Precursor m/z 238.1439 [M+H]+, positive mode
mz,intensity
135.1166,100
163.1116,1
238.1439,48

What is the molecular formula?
C13H19NO3
Key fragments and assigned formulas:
135.1166 C10H15+
Known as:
1-adamantecarboxylic acid glycine
Identify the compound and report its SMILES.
O=C(O)CNC(=O)C12CC3CC(CC(C3)C1)C2
Instrument:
Orbitrap ID-X
CE:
15% (normalized)
